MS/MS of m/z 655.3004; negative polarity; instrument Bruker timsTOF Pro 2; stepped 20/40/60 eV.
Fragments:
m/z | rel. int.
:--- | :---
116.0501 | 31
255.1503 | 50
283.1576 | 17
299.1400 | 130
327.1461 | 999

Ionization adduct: [2M-H]-. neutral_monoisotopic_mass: 328.1535. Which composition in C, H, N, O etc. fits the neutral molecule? C17H20N4O3. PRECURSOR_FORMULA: C34H39N8O6-. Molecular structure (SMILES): O=C(O)CCC1CCCN(C(=O)c2ccc(-n3ccnn3)cc2)C1.
